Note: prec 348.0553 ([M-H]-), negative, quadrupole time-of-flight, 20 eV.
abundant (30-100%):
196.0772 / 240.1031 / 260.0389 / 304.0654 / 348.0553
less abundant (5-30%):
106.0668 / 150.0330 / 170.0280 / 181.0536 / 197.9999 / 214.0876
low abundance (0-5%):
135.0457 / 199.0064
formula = C16H15NO6S
smiles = CN(c1ccccc1C(=O)O)S(=O)(=O)c1cccc2c1OCCO2
